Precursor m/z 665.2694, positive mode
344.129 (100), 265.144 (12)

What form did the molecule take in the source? [2M+Na]+
Monoisotopic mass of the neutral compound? 321.1399
Proposed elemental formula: C17H23NO3S
Can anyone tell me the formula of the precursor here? C34H46N2NaO6S2+
Instrument: Bruker timsTOF Pro 2
Collision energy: 60 eV
CCS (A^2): 250.6
